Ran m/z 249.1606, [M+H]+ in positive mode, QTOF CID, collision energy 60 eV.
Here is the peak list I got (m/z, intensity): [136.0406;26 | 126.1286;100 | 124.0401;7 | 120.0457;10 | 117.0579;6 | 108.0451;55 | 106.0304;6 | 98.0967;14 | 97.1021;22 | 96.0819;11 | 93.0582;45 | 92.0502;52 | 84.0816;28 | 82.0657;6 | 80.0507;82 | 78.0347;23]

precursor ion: C14H21N2O2+
formula: C14H20N2O2
groups: carboxylic acid, tertiary amine, pyridine, pyrrolidine
smiles: CC1CC(C)(C)CN1Cc1ncccc1C(=O)O
